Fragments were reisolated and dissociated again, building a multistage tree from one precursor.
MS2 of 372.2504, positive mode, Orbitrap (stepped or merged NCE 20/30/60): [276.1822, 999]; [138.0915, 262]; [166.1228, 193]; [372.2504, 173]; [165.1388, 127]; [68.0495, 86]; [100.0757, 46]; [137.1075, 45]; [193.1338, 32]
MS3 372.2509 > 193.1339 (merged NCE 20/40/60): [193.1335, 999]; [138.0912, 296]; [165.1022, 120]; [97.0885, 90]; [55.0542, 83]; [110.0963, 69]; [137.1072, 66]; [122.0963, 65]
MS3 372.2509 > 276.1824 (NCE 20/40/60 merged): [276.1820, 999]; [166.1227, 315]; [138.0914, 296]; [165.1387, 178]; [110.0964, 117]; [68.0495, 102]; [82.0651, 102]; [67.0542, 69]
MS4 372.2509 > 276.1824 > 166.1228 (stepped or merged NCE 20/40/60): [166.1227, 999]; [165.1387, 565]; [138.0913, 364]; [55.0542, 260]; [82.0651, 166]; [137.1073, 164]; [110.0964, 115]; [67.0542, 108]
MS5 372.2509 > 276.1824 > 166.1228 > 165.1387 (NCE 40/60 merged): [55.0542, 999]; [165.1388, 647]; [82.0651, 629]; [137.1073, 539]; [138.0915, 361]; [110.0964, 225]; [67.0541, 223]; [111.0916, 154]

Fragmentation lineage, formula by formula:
C19H30N7O+ -(C5H8N2)-> C14H22N5O+ -(C4H6N4)-> C10H16NO+
1. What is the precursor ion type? [M+H]+
2. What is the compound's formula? C19H29N7O
3. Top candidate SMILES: Cc1cc(C)n(Cc2nnc(N3CCC(N4CCCCC4=O)CC3)n2C)n1
